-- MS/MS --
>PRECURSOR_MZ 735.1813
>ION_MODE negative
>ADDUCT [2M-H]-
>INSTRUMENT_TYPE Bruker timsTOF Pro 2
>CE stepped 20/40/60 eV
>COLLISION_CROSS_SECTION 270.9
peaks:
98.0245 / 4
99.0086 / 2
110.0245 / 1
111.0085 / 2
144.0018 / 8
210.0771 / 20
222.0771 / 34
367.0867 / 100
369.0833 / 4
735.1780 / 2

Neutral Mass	368.0939
Formula	C17H18ClFN2O4
Fragments	367.0867 C17H17ClFN2O4-, 222.0771 C11H12NO4-, 210.0771 C10H12NO4-, 98.0245 C4H4NO2-
Smiles	O=C(O)CC1CC(NC(=O)C2CC(=O)N(c3ccc(Cl)c(F)c3)C2)C1
